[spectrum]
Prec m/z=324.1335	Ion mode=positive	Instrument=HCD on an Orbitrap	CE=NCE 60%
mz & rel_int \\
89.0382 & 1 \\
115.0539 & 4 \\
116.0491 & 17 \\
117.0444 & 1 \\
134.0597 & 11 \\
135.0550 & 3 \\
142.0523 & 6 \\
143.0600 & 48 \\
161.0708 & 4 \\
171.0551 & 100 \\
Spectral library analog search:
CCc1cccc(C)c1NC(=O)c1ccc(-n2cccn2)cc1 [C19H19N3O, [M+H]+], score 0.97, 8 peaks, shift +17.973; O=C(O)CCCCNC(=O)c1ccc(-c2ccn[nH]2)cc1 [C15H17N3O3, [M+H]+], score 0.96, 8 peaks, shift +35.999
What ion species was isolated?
[M+H]+
Formula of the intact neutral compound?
C18H17N3O3
Proposed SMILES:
COc1ccc(NC(=O)c2ccc(-n3cccn3)cc2)c(OC)c1
